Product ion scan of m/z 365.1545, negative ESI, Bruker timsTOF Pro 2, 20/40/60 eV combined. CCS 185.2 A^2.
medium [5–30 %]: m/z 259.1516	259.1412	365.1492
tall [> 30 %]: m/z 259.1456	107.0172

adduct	[M-H]-
formula	C18H26N2O4S
fragments	259.1456 C15H19N2O2-, 107.0172 C3H7O2S-
rdbe	7
smiles	CCCS(=O)(=O)N1CCCC1C(=O)NCCc1ccc2c(c1)CCO2
